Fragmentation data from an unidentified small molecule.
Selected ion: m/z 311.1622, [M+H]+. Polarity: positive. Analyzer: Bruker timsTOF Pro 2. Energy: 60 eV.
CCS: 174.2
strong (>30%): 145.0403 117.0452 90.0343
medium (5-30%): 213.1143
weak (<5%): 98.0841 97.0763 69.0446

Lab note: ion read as [M+H]+, so M = 311.1622 - 1.0073 = 310.1549 Da.
Exam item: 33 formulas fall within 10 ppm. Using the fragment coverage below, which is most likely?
C13H27O6P +1.3 ppm, 81%
C13H19FN6O2 -1.4 ppm, 100%
C16H18N6O +2.3 ppm, 100%
C14H23N4O2P -3.0 ppm, 97%
C13H22N6OS -8.6 ppm, 97%
Fragment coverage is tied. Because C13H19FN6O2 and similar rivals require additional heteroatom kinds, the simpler C16H18N6O is chosen (+2.3 ppm; RDBE 11).
Working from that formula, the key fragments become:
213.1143 C12H13N4+, loss of C4H6N2O
145.0403 C8H5N2O+, loss of C8H14N4
117.0452 C7H5N2+, loss of C9H14N4O
69.0446 C3H5N2+, loss of C13H14N4O
Matched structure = 5-[3-(1H-imidazol-2-yl)-4-methylpiperazine-1-carbonyl]-1H-indazole, C16H18N6O, CN1CCN(C(=O)c2ccc3[nH]ncc3c2)CC1c1ncc[nH]1
Mirror-image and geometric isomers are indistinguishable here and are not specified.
